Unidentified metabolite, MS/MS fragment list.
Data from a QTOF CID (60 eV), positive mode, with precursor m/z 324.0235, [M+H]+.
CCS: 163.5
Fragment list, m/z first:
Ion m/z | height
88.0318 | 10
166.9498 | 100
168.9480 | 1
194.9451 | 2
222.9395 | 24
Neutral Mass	323.0157
Fragments	222.9395 C9H4BrO2+; 166.9498 C7H4Br+; 88.0318 C7H4+
Formula	C14H14BrNO3
Smiles	CC1CN(C(=O)c2cc3cccc(Br)c3o2)CCO1
